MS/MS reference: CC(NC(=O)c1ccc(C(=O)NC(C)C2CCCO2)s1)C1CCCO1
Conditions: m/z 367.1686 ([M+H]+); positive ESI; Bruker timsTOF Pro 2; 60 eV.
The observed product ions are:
79.0544(3) C6H7+
81.0699(2) C6H9+
82.9951(12) C4H3S+
97.0647(3) C6H9O+
110.9902(100) C5H3OS+
112.9861(5)
114.0917(3) C6H12NO+
128.0169(7) C5H6NOS+
153.9961(6) C6H4NO2S+
CCS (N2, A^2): 197.2
